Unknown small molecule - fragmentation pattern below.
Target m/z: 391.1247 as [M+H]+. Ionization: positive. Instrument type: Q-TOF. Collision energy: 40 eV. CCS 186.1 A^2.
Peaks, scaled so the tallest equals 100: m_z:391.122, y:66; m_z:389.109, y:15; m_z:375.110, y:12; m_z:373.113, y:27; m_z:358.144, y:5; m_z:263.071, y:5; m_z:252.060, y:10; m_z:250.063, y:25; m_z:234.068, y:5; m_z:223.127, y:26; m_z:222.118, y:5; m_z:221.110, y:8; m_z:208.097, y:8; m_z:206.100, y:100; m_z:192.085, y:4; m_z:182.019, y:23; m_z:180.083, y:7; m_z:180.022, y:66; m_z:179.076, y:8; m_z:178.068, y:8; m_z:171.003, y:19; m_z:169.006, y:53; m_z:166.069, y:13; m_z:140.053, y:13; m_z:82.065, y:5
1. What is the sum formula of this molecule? C20H23ClN2O2S
2. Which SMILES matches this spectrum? O=C(O)c1cccc(Cl)c1CN1CCC(c2nc3c(s2)CCCC3)CC1
